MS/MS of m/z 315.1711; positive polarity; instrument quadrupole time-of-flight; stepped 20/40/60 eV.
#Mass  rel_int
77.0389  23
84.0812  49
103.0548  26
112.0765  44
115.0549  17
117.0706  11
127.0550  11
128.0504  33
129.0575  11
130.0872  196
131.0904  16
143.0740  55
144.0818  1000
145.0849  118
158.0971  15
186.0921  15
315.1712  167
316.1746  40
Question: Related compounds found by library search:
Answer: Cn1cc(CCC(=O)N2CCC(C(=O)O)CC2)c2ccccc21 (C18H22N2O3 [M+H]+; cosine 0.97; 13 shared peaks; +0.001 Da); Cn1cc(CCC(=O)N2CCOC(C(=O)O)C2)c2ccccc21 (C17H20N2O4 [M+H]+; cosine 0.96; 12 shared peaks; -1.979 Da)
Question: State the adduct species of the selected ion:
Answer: [M+H]+
Question: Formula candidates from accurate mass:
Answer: C18H22N2O3 (+2.5 ppm), C13H23ClN6O (+5.2 ppm), C16H19FN6 (-5.4 ppm), C11H27FN4OS2 (+8.9 ppm); 35 CHNOPSFCl formulas within 10 ppm
Question: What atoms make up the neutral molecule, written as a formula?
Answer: C18H22N2O3
Question: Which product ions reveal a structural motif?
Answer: 84.0812 = tetrahydropyridinium (piperidine type); 77.0389 = phenyl
Question: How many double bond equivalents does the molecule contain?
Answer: 9
Question: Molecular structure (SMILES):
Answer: Cn1cc(CCC(=O)N2CCCC(C(=O)O)C2)c2ccccc21
